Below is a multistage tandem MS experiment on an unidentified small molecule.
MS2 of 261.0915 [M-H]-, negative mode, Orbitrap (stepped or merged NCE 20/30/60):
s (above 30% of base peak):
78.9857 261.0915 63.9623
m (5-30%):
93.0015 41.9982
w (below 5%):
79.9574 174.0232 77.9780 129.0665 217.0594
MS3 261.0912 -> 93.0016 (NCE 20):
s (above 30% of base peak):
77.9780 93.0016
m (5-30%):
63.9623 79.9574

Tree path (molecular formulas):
C10H17N2O4S- -(C8H12N2O2)-> C2H5O2S-
Formula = C10H18N2O4S
Smiles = O=C(NC1CCCS(=O)(=O)C1)N1CCOCC1
